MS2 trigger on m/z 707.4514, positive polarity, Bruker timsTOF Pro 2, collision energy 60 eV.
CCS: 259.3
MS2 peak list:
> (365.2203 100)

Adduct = [2M+Na]+
Formula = C21H30N2O2
